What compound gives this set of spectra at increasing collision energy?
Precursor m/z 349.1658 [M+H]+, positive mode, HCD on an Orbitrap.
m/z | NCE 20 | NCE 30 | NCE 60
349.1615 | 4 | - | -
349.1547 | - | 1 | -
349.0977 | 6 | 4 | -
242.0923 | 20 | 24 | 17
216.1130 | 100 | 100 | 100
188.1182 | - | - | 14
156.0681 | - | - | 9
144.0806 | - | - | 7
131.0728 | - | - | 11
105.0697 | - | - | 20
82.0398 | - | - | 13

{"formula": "C20H20N4O2", "smiles": "Cc1cccc(NC(=O)Nc2nccn(-c3cc(C)cc(C)c3)c2=O)c1"}
